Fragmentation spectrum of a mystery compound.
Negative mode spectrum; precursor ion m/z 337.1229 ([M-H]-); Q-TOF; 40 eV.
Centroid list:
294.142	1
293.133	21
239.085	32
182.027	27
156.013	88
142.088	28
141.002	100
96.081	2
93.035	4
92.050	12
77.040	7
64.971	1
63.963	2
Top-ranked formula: C16H22N2O4S
What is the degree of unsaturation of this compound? 7
Can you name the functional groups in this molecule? carboxylic acid, tertiary amine, sulfonamide, benzene ring
What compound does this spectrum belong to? 1-{[4-(benzenesulfonyl)-1,4-diazepan-1-yl]methyl}cyclopropane-1-carboxylic acid
Write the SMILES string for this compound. O=C(O)C1(CN2CCCN(S(=O)(=O)c3ccccc3)CC2)CC1
